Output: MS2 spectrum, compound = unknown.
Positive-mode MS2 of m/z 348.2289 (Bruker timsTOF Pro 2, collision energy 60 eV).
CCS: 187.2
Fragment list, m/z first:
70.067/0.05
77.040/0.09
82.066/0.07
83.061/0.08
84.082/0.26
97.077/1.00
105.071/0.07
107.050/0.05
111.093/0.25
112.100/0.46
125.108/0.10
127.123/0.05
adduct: [M+H]+
formula: C19H29N3O3
groups: amide; alcohol; tertiary amine; benzene ring; piperazine
smiles: CC(C(=O)NC1CC1)N1CCN(CC(O)COc2ccccc2)CC1
